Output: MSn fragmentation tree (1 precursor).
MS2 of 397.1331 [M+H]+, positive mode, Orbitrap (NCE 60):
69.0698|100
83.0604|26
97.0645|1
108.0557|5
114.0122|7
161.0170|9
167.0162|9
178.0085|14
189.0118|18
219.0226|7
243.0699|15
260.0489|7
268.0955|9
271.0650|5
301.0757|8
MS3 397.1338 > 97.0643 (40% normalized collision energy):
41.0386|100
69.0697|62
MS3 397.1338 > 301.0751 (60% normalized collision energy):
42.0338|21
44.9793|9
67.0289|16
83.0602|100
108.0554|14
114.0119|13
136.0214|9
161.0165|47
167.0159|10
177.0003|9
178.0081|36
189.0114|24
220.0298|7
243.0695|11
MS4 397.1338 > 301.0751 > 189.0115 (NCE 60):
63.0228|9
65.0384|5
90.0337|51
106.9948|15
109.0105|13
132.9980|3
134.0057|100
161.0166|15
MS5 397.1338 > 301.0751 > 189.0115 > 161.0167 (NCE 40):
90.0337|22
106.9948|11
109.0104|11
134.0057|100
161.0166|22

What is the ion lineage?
C20H21N4O3S+ -(C14H12N4O2S)-> C6H9O+
C20H21N4O3S+ -(C6H8O)-> C14H13N4O2S+
formula: C20H20N4O3S
smiles: Cc1cc(NC(=O)C2CCCC2)n(-c2nc(-c3ccc4c(c3)OCO4)cs2)n1
